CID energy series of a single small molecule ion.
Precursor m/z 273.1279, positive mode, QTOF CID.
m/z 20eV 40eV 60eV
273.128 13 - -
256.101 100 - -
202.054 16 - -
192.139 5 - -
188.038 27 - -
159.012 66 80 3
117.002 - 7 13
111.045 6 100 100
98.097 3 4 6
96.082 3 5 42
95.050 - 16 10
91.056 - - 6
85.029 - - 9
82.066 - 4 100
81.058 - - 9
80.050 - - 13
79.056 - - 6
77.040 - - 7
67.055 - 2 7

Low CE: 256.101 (C12H18NO3S+) most intense. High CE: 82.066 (C5H8N+) most intense.
adduct: [M+H]+
fragments: 256.101 C12H18NO3S+, 202.054 C8H12NO3S+, 188.038 C7H10NO3S+, 159.012 C6H7O3S+, 117.002 C4H5O2S+, 96.082 C6H10N+, 95.050 C6H7O+, 82.066 C5H8N+
formula: C12H20N2O3S
smiles: Cc1cc(S(=O)(=O)N2CCC(N)CC2C)c(C)o1
